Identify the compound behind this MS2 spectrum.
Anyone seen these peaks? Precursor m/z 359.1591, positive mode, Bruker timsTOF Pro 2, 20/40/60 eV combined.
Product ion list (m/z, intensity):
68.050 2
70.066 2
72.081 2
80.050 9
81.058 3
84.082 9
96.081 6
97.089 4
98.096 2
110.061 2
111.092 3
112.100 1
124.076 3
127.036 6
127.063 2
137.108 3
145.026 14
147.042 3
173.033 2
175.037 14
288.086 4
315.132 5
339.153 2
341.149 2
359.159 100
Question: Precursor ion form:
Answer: [M+H]+
Question: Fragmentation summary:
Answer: 315.132 C15H18F3N2O2+, 288.086 C13H13F3NO3+, 175.037 C8H6F3O+, 145.026 C7H4F3+, 127.036 C7H5F2+, 97.089 C6H11N+, 96.081 C6H10N+, 84.082 C5H10N+
Question: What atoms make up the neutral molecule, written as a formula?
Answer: C17H21F3N2O3
Question: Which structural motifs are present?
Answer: amide, alcohol, tertiary amine, benzene ring, pyrrolidine, trifluoromethyl
Question: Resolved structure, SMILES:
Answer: O=C(COc1cccc(C(F)(F)F)c1)N1CC(O)C(N2CCCC2)C1
